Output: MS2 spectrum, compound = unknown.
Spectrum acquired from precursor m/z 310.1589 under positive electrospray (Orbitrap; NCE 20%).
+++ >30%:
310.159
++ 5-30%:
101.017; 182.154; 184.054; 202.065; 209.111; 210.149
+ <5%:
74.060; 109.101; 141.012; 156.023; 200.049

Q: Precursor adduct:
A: [M+H]+
Q: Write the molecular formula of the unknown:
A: C15H23N3O2S
Q: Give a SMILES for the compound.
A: O=C(CN1CCOC2(CCCCCC2)C1)Nc1nccs1
